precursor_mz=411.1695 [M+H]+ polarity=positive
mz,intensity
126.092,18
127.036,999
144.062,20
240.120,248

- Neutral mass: 410.1617
- Candidate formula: C21H22F4N2O2
- What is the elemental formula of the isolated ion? C21H23F4N2O2+
- Major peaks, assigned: 127.036 C7H5F2+
- Putative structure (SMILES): CC(C)(CCC(=O)NCc1ccc(F)cc1F)C(=O)NCc1ccc(F)cc1F
- Instrument: Bruker timsTOF Pro 2
- Energy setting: 40 eV
- CCS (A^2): 200.2
